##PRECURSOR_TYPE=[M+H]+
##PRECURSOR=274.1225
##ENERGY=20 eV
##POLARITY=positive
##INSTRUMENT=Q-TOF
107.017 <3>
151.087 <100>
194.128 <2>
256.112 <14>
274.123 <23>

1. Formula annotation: C11H19N3O3S
2. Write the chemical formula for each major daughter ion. 256.112 C11H18N3O2S+; 151.087 C8H11N2O+; 107.017 C3H7O2S+
3. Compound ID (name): N-(2-methanesulfonylethyl)-3-(2-methylpropyl)-1H-pyrazole-5-carboxamide
4. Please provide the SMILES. CC(C)Cc1cc(C(=O)NCCS(C)(=O)=O)[nH]n1
